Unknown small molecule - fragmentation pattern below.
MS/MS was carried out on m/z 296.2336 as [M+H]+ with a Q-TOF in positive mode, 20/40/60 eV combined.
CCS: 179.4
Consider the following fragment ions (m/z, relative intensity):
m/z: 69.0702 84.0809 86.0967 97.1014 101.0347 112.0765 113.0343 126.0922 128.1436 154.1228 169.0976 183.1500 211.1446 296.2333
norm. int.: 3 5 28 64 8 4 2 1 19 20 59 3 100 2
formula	C16H29N3O2
smiles	CC1CCC(N(C)C(=O)NCC(=O)N2CCCCC2)CC1
